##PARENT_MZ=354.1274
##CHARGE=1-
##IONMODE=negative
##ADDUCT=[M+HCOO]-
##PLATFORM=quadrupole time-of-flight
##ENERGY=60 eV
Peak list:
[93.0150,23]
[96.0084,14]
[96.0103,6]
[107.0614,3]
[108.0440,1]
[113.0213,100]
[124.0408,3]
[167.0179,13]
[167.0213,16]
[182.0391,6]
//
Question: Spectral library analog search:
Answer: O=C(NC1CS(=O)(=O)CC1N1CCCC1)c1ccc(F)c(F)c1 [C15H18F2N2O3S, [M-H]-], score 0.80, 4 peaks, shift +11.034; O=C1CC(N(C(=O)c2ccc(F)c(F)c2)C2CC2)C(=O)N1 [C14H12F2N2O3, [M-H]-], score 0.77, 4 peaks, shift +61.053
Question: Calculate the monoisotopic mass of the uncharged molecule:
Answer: 309.1289
Question: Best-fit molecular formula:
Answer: C15H17F2N3O2
Question: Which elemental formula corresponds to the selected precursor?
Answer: C16H18F2N3O4-
Question: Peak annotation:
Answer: 113.0213 C6H3F2-; 93.0150 C6H2F-
Question: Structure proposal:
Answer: CCc1cc(CNC(=O)NC(C)c2ccc(F)c(F)c2)on1
